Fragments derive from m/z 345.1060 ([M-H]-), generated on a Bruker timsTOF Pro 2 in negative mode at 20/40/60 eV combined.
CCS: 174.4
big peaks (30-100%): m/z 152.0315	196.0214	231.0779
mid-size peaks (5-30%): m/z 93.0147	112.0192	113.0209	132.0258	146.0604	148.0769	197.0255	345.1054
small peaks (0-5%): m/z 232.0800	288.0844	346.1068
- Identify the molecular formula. C18H16F2N2O3
- Compound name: 2-[(3,5-difluorophenyl)formamido]-N-(2,3-dihydro-1-benzofuran-5-yl)-N-methylacetamide
- Molecular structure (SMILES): CN(C(=O)CNC(=O)c1cc(F)cc(F)c1)c1ccc2c(c1)CCO2
